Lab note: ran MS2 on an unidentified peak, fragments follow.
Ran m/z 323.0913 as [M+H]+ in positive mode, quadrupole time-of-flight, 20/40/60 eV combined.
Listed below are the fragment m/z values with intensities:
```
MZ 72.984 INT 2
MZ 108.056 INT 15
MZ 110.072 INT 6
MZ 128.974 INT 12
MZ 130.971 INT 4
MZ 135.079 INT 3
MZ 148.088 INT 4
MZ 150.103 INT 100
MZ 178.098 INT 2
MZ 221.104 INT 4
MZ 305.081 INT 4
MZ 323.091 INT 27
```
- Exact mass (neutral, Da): 322.0833
- Report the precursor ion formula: C14H16ClN4O3+
- Peak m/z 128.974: C5H2ClO2+
- Identify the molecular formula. C14H15ClN4O3
- IHD? 9
- Which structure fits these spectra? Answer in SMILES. Cn1ccc(N2CCCC(NC(=O)c3ccc(Cl)o3)C2=O)n1
